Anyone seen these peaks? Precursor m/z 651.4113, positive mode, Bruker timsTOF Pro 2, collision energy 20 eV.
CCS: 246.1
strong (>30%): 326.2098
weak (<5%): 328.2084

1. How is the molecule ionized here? [2M+H]+
2. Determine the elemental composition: C17H23N7
3. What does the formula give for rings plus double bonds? 10
